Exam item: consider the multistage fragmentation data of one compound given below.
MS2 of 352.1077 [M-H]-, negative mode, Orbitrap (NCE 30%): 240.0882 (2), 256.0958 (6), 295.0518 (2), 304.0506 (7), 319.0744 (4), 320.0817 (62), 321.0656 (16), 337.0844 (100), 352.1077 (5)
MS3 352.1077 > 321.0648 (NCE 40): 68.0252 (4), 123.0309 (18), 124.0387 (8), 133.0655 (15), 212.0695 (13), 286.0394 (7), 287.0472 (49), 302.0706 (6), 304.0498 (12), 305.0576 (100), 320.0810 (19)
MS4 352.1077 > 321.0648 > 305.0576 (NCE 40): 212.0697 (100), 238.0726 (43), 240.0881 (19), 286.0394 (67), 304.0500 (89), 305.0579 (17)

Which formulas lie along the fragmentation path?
C14H18N5O4S- -(CH5N)-> C13H13N4O4S-
Question: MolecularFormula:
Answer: C14H19N5O4S
Question: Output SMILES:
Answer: Nc1nc(N)ncc1Oc1cc(S(N)(=O)=O)c(OC)cc1C(C)C
Question: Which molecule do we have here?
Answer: Gefapixant
